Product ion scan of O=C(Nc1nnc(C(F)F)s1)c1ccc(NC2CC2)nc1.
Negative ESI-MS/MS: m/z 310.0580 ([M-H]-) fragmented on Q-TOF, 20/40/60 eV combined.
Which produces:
105.046 2
116.026 6
117.033 4
142.041 2
146.036 2
159.031 3
160.039 18
173.047 17
185.047 11
201.078 88
282.027 4
290.052 13
310.059 100
CCS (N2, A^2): 171.2
